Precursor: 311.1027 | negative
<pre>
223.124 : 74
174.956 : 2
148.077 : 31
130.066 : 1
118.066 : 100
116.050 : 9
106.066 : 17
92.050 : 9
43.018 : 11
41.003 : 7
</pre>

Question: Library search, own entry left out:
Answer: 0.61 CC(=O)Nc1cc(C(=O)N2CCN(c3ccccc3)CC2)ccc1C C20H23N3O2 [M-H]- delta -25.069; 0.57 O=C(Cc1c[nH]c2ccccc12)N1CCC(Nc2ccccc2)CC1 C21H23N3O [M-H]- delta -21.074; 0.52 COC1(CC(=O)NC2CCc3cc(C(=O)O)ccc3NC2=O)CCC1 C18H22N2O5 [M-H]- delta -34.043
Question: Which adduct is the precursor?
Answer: [M-H]-
Question: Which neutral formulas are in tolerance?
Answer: C11H17N6O3P (0.0 ppm), C17H19ClF2O (+2.3 ppm), C17H16N2O4 (-3.3 ppm), C9H18ClFN6O3 (-4.2 ppm), C15H15F3N2O2 (+4.5 ppm); 27 CHNOPSFCl formulas within 5 ppm
Question: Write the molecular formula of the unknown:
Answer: C17H16N2O4
Question: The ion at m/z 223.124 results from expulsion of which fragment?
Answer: C2O4
Question: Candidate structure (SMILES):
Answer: O=C(Nc1ccccc1)OCC1CN(c2ccccc2)C(=O)O1
Question: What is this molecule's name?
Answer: (2-oxo-3-phenyl-1,3-oxazolidin-5-yl)methyl phenylcarbamate
Question: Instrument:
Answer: Orbitrap ID-X
Question: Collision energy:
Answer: NCE 20/30/60 merged
